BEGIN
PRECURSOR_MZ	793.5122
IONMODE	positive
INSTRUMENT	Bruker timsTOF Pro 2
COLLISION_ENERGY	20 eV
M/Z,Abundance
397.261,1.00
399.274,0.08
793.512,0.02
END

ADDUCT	[2M+H]+
FORMULA	C23H32N4O2
RDBE	10
